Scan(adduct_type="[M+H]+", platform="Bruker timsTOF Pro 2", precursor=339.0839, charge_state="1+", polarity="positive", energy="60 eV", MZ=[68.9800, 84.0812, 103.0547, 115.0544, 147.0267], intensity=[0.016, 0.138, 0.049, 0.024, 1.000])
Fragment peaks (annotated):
147.0267 C9H7S+; 84.0812 C5H10N+
Elemental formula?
C15H18N2O3S2
Best-matching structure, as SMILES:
NS(=O)(=O)C1CCCN(C(=O)Cc2csc3ccccc23)C1
Exam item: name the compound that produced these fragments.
1-[2-(1-benzothiophen-3-yl)acetyl]piperidine-3-sulfonamide
